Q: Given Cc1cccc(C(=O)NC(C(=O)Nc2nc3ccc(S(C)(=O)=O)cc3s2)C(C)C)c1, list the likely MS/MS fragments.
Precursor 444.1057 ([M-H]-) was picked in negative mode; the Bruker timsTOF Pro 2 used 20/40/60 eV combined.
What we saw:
148.0102 [31%] C7H4N2S-
164.0049 [2%]
211.9724 [4%] C7H4N2O2S2-
226.9956 [100%] C8H7N2O2S2-
444.1059 [28%] C21H22N3O4S2-
